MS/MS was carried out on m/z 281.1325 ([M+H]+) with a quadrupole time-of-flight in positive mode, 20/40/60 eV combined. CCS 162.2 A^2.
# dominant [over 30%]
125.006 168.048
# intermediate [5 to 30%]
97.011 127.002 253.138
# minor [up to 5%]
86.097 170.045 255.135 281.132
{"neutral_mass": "280.1245", "precursor_ion": "C14H21N2O2S+", "fragments": "253.138 C13H21N2OS+; 168.048 C8H10NOS+; 125.006 C6H5OS+; 97.011 C5H5S+", "neutral_losses": "CO (carbon monoxide) to 253.138", "formula": "C14H20N2O2S", "rdbe": "6", "groups": "amide; lactam; piperazine; thiophene", "smiles": "O=C(c1ccc(C)s1)N1CCNC(=O)C1(C)CCC"}
